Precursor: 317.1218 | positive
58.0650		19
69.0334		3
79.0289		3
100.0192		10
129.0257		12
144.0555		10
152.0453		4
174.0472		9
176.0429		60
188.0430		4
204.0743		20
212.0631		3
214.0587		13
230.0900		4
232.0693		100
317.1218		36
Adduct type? [M+H]+
Formula: C13H15F3N4O2
Suggested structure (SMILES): O=C(NC1CC1)C1CN(c2nccc(C(F)(F)F)n2)CCO1
Name: N-cyclopropyl-4-[4-(trifluoromethyl)pyrimidin-2-yl]morpholine-2-carboxamide
Which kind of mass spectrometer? Orbitrap ID-X, MSn scans merged into one pseudo-MS2
Collision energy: stepped or merged NCE 20/30/40/45/60
